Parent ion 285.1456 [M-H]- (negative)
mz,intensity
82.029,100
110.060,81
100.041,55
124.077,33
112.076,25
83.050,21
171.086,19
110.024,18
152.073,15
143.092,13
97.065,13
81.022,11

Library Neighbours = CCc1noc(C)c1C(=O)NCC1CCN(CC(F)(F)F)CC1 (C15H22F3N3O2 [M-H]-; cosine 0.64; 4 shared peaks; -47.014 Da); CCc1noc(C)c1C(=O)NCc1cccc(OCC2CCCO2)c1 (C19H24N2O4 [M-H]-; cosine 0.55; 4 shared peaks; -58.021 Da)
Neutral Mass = 286.1529
Candidate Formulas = C13H22N2O5 (0.0 ppm), C16H27ClS (+2.4 ppm), C14H23FN2OS (+4.8 ppm), C13H25ClF2O2 (+6.2 ppm), C13H22F4O2 (-9.5 ppm); 18 CHNOPSFCl formulas within 10 ppm
Formula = C13H22N2O5
Smiles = C1C(=O)N(C(C)C)CC1C(=O)NC(CCOC)C(=O)O
Instrument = Bruker timsTOF Pro 2
Collision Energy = 60 eV
Ccs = 186.9
